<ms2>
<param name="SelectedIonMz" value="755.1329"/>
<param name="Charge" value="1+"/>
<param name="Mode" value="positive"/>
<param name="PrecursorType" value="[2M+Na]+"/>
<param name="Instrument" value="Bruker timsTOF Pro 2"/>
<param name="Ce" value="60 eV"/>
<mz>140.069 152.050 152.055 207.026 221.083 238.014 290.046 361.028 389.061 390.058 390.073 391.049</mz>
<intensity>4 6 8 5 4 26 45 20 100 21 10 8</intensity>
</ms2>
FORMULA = C16H18N2O4S2
FRAGMENTS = 290.046 C12H13NNaO4S+
SMILES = Cc1csc(C2(NS(=O)(=O)c3cccc4c3OCCO4)CCC2)n1
